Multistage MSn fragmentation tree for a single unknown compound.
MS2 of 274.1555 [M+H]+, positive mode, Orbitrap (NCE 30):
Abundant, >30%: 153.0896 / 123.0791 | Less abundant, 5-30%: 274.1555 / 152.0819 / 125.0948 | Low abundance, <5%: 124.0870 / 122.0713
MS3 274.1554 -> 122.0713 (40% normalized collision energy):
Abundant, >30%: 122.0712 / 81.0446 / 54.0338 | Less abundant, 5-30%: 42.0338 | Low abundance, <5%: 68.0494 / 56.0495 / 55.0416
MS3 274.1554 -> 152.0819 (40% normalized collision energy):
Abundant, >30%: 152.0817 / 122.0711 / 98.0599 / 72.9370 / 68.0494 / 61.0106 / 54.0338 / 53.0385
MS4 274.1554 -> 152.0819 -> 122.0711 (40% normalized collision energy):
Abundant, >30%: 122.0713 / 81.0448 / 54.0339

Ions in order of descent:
C15H20N3O2+ -(C9H12O2)-> C6H8N3+
C15H20N3O2+ -(C8H10O)-> C7H10N3O+ -(CH2O)-> C6H8N3+
FORMULA	C15H19N3O2
SMILES	CCc1ccccc1OCc1nnc2n1CCOCC2
